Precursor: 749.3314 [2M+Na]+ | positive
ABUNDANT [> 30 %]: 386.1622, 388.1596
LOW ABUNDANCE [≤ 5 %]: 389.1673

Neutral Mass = 363.1714
Formula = C19H26ClN3O2
Rdbe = 8
Instrument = Bruker timsTOF Pro 2
Collision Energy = 60 eV
Ccs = 269.6
